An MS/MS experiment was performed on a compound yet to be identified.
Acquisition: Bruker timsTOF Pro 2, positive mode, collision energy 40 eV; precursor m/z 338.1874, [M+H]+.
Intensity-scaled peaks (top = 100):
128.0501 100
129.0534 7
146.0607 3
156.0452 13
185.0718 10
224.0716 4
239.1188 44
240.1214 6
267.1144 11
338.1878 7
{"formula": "C20H23N3O2", "smiles": "O=C(c1nccc2ccccc12)N1CCC(C(=O)N2CCCC2)CC1"}
